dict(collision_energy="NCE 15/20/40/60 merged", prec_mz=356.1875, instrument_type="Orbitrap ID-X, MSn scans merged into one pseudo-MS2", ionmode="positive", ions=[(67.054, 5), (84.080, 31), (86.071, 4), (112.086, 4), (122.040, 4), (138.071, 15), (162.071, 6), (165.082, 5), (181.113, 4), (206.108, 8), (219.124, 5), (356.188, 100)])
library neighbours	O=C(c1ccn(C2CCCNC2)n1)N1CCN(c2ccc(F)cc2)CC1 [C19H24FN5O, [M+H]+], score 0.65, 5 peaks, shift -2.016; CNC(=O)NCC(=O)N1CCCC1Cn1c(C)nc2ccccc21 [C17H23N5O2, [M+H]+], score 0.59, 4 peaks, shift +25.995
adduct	[M+H]+
neutral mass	355.1808
candidate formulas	C19H22FN5O (-1.7 ppm), C14H25N7O2S (+3.3 ppm), C21H26ClN3 (-3.7 ppm); 22 CHNOPSFCl formulas within 5 ppm
formula	C19H22FN5O
groups	lactam, aniline nitrogen, nitrile, guanidine, benzene ring, piperazine, aryl fluoride
smiles	N#CC1C(=O)NC(N2CCN(c3ccccc3F)CC2)=NC12CCCC2
